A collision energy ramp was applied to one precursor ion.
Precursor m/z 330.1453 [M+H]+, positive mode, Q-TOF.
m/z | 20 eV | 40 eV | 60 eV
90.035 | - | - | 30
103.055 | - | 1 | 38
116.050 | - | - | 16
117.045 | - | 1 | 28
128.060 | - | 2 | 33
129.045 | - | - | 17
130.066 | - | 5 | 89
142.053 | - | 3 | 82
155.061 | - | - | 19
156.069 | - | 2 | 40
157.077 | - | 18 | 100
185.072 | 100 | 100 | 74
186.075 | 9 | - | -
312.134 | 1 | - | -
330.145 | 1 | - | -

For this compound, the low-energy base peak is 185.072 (C11H9N2O+) and the high-energy base peak is 157.077 (C10H9N2+).
1. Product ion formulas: 185.072 C11H9N2O+; 157.077 C10H9N2+; 156.069 C10H8N2+; 155.061 C10H7N2+; 142.053 C9H6N2+; 130.066 C9H8N+; 116.050 C8H6N+; 90.035 C6H4N+
2. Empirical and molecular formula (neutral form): C17H19N3O4
3. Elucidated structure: Cc1cnn(-c2ccc(C(=O)N3CCOCC3CC(=O)O)cc2)c1
